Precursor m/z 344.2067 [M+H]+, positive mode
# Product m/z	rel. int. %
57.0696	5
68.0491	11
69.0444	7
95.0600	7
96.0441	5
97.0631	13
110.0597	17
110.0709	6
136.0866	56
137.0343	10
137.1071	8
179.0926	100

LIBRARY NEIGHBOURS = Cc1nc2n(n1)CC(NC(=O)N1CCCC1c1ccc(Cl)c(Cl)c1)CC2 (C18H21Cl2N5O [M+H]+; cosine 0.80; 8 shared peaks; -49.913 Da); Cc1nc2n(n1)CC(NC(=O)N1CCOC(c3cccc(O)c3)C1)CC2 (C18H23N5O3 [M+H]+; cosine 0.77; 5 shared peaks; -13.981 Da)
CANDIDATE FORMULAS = C13H26ClN9 (-1.6 ppm), C11H30FN7S2 (+1.8 ppm), C12H30ClN5O4 (+2.3 ppm), C18H25N5O2 (-4.1 ppm); 17 CHNOPSFCl formulas within 5 ppm
FORMULA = C18H25N5O2
DIAGNOSTIC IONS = 57.0696 = butyl cation
GROUPS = urea; benzene ring
SMILES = Cc1nc2n(n1)CC(NC(=O)Nc1cccc(OCC(C)C)c1)CC2
INSTRUMENT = Orbitrap ID-X
COLLISION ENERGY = NCE 60%
